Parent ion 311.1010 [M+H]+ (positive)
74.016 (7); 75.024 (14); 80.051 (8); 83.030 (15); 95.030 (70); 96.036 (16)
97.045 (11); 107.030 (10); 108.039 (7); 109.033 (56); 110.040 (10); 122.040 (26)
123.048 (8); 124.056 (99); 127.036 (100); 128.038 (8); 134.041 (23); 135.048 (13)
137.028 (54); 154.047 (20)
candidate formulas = C7H16Cl2N10 (+0.3 ppm), C12H23ClN2OS2 (-1.0 ppm), C7H15ClF4N6O (+1.7 ppm), C15H13F3N2O2 (+2.6 ppm), C12H17ClF6 (+4.6 ppm); 59 CHNOPSFCl formulas within 10 ppm
formula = C15H13F3N2O2
precursor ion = C15H14F3N2O2+
fragments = 154.047 C8H6F2N+; 124.056 C7H7FN+; 122.040 C7H5FN+; 109.033 C6H4FN+; 95.030 C6H4F+
smiles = O=C(c1cc(C2CC2)no1)N(CC(F)F)c1ccc(F)cc1
name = 3-cyclopropyl-N-(2,2-difluoroethyl)-N-(4-fluorophenyl)-1,2-oxazole-5-carboxamide
instrument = Bruker timsTOF Pro 2
collision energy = 60 eV
ccs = 167.5
